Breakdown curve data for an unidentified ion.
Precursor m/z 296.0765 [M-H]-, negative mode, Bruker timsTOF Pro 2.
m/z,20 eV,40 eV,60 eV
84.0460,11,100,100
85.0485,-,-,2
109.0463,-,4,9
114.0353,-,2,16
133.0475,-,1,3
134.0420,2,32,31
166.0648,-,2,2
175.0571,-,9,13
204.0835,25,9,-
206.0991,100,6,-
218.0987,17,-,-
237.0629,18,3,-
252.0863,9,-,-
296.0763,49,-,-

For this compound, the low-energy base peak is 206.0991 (C12H13FNO-) and the high-energy base peak is 84.0460 (C4H6NO-).
FORMULA: C14H16FNO3S
SMILES: CSCc1cc(F)ccc1CNC(=O)C1(C(=O)O)CC1
